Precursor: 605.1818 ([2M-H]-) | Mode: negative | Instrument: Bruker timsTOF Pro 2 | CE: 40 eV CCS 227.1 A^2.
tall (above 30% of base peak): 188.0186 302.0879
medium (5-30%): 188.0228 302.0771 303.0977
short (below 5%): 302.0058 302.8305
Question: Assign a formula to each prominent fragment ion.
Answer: 188.0186 C7H7FNO2S-
Question: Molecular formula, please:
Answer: C13H18FNO4S
Question: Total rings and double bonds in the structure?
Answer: 5
Question: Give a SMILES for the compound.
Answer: c1c(C)cc(S(=O)(=O)NCC(C(=O)O)C(C)C)cc1F
